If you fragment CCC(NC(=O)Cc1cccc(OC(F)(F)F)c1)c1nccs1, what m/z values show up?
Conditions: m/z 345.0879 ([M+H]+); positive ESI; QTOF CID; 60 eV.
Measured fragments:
- tall [30-100%]: 98.006 [C4H4NS+]; 126.038 [C6H8NS+]; 175.037 [C8H6F3O+]
- medium [5-30%]: 83.030; 86.006 [C3H4NS+]; 109.045
- short [0-5%]: 93.058
